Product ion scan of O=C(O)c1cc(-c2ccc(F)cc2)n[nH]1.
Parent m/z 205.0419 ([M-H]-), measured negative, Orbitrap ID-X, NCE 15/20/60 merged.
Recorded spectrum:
40.0188[18], 65.0141[7], 100.0189[3], 120.0251[7], 141.0453[3], 161.0514[100], 205.0410[11]
